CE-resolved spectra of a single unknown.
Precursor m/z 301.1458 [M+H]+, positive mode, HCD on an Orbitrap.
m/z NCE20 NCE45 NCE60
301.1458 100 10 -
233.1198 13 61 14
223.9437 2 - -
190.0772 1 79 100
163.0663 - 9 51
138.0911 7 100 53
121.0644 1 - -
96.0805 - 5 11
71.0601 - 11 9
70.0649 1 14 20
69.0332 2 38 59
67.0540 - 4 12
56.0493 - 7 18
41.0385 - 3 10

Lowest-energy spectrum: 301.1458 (C16H18FN4O+) on top. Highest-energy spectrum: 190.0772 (C10H9FN3+) on top.
{"fragments": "233.1198 C12H14FN4+; 190.0772 C10H9FN3+; 138.0911 C8H12NO+; 96.0805 C6H10N+; 70.0649 C4H8N+; 69.0332 C4H5O+; 56.0493 C3H6N+", "formula": "C16H17FN4O", "smiles": "O=C(C1CC1)N1CCN(c2ncnc3ccc(F)cc23)CC1"}
